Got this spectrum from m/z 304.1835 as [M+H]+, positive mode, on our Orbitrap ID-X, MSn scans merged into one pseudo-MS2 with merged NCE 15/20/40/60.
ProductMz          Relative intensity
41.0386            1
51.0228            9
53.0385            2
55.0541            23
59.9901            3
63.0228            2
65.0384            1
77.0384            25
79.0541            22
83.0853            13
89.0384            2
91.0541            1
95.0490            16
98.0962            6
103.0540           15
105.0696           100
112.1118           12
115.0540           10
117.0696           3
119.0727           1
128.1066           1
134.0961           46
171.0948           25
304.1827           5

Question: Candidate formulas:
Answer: C7H23F2N9S (-1.0 ppm), C14H23F2N3O2 (+1.3 ppm), C9H21N9O3 (-1.7 ppm), C17H25N3S (-2.3 ppm), C11H24F3N3O3 (-2.5 ppm); 9 CHNOPSFCl formulas within 5 ppm
Question: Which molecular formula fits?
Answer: C17H25N3S
Question: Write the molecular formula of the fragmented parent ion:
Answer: C17H26N3S+
Question: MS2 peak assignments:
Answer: 171.0948 C8H15N2S+; 134.0961 C9H12N+; 105.0696 C8H9+
Question: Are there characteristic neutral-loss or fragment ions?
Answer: 77.0384 = phenyl
Question: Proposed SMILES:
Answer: S=C1NCN(CCc2ccccc2)CN1C1CCCCC1
Question: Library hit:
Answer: 1-cyclohexyl-5-(2-phenylethyl)-1,3,5-triazinane-2-thione
